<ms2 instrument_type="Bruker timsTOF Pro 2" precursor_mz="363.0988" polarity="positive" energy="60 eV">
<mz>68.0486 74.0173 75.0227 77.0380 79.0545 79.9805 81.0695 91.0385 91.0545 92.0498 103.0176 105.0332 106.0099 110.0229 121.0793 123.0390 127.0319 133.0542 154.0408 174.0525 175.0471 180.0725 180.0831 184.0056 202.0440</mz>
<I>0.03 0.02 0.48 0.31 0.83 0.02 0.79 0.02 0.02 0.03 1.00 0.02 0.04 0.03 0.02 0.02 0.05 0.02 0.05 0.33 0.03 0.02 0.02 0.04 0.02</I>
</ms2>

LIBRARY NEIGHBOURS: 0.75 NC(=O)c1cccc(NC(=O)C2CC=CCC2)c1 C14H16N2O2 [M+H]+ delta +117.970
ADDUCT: [M+H-H2O]+
FORMULA: C15H19F3N2O4S
FRAGMENTS: 103.0176 C7H3O+, 81.0695 C6H9+, 79.0545 C6H7+
DIAGNOSTIC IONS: 77.0380 = phenyl
SMILES: FC(F)(F)CNC(=O)c1ccc(S(=O)(=O)NC2CCC(O)CC2)cc1
NAME: 4-[(4-hydroxycyclohexyl)sulfamoyl]-N-(2,2,2-trifluoroethyl)benzamide
